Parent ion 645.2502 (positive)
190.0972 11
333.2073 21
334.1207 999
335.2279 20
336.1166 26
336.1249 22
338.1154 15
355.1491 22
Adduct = [2M+Na]+
Formula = C14H21N3O3S
Rdbe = 6
Smiles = Cc1cc(S(N)(=O)=O)cc(NC(=O)CN(C)C2CC2)c1C
Instrument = Bruker timsTOF Pro 2
Collision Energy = 40 eV
Ccs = 250.2
